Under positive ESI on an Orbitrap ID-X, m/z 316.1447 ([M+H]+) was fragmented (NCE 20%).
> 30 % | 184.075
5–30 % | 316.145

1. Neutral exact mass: 315.1372
2. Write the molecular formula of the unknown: C20H17N3O
3. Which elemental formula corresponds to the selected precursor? C20H18N3O+
4. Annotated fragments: 184.075 C12H10NO+
5. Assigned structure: O=C(CCc1ccc2ccccc2n1)Nc1cccc2cc[nH]c12
